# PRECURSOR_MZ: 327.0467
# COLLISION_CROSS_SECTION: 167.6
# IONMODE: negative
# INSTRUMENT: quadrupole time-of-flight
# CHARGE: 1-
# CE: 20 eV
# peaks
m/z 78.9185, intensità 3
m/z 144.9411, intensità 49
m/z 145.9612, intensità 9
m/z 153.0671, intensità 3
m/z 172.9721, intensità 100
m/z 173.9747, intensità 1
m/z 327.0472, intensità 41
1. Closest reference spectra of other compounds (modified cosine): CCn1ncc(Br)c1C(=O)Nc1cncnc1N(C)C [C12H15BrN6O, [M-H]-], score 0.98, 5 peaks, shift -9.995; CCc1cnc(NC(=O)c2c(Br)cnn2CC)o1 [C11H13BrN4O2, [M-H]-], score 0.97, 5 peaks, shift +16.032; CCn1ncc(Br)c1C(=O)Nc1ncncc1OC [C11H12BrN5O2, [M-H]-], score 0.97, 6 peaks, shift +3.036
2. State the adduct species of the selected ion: [M-H]-
3. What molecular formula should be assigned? C12H17BrN4O2
4. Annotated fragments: 172.9721 C5H6BrN2-, 144.9411 C3H2BrN2-, 78.9185 Br-
5. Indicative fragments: 78.9185 = bromide
6. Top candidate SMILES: CCn1ncc(Br)c1C(=O)NC1CCC(=O)N(C)C1
7. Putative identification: 4-bromo-1-ethyl-N-(1-methyl-6-oxopiperidin-3-yl)-1H-pyrazole-5-carboxamide
